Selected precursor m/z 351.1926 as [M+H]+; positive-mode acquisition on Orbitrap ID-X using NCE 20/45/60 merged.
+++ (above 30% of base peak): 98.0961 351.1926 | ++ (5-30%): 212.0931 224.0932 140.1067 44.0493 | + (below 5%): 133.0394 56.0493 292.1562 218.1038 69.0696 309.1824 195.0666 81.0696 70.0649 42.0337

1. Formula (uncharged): C19H22N6O
2. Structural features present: amide, benzene ring, piperidine, imidazole, pyrimidine
3. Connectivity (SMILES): CC(=O)N1CCC(CNc2ncnc3c2ncn3-c2ccccc2)CC1
